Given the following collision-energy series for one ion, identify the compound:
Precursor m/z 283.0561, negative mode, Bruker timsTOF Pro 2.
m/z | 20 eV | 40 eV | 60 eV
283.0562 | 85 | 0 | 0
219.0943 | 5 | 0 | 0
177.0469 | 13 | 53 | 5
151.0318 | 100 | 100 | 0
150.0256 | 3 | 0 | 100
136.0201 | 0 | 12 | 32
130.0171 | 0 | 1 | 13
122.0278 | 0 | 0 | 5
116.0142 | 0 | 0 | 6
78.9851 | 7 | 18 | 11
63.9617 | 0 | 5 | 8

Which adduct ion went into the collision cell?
[M-H]-
Label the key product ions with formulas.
177.0469 C9H6FN2O-, 151.0318 C7H4FN2O-, 136.0201 C7H3FNO-, 130.0171 C7H2N2O-, 78.9851 CH3O2S-
Anyone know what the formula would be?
C12H13FN2O3S
Top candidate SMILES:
CC1CS(=O)(=O)CC1Nc1nc2ccc(F)cc2o1
